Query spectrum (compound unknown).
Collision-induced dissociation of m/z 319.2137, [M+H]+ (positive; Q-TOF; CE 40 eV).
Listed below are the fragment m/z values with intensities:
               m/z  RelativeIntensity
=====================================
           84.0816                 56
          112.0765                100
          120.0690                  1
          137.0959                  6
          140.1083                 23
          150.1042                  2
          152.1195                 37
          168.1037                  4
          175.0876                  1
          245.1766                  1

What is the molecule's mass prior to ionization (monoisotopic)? 318.2056
What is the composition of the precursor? C17H27N4O2+
Fragment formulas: 168.1037 C9H14NO2+, 152.1195 C8H14N3+, 140.1083 C8H14NO+, 112.0765 C6H10NO+, 84.0816 C5H10N+
Annotation, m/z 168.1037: C9H14NO2+
Mass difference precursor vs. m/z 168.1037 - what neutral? C8H13N3
Which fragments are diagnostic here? 84.0816 = tetrahydropyridinium (piperidine type)
Determine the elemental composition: C17H26N4O2
Double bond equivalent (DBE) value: 7
Annotated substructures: amide, aniline nitrogen, pyridine, piperidine
Compound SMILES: CCC(=O)N1CCCC(C(=O)N(C)c2cccnc2N(C)C)C1
